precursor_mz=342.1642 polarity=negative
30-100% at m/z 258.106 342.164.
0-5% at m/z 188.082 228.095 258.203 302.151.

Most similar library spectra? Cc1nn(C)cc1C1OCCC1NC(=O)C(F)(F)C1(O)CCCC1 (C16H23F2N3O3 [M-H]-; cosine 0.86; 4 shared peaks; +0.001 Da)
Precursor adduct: [M-H]-
Candidate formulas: C16H23F2N3O3 (+2.1 ppm), C10H25N5O8 (+3.4 ppm), C17H30NO2PS (-5.9 ppm), C14H31FNO3PS (-9.2 ppm); 44 CHNOPSFCl formulas within 10 ppm
MolecularFormula: C16H23F2N3O3
Assign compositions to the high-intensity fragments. 258.106 C11H14F2N3O2-, 228.095 C10H12F2N3O-
Assigned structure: Cc1c(C2OCCC2NC(=O)C(F)(F)C2(O)CCCC2)cnn1C
MS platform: Bruker timsTOF Pro 2
Which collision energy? 20 eV
CCS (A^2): 180.1
